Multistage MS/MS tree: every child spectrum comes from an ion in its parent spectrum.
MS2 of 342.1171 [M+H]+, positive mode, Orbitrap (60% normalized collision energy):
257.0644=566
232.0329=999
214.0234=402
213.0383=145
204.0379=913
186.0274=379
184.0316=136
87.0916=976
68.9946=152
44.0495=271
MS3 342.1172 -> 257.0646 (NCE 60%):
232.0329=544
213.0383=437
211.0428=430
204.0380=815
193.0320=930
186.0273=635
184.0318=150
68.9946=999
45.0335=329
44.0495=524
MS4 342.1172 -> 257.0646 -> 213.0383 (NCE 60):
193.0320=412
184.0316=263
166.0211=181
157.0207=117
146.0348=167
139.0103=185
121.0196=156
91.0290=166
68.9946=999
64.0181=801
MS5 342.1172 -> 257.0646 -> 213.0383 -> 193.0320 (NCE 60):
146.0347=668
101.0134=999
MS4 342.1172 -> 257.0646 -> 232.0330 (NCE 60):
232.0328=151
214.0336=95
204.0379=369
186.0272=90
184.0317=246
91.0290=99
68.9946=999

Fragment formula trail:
C14H15F3N5O2+ -(C4H7NO)-> C10H8F3N4O+ -(C2H4O)-> C8H4F3N4+ -(FH)-> C8H3F2N4+
{"formula": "C14H14F3N5O2", "smiles": "CC(=O)N1CCN(C(=O)c2cncc3[nH]c(C(F)(F)F)nc23)CC1"}
